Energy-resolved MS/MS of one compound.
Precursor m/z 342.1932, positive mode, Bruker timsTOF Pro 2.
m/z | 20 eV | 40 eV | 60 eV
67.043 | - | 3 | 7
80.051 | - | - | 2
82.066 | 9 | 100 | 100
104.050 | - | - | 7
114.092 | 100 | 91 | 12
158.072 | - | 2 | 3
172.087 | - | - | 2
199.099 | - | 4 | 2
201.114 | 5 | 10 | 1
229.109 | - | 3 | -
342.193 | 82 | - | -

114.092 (C6H12NO+) dominates at low energy and 82.066 (C5H8N+) at high energy.
Adduct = [M+H]+
Fragments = 201.114 C11H13N4+; 114.092 C6H12NO+; 82.066 C5H8N+
Formula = C18H23N5O2
Smiles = C1c2nnc(-c3ccccc3)n2CCN1C(=O)C1CC(OC)CN1C
Name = (2S,4S)-4-methoxy-1-methyl-2-{3-phenyl-5H,6H,7H,8H-[1,2,4]triazolo[4,3-a]pyrazine-7-carbonyl}pyrrolidine
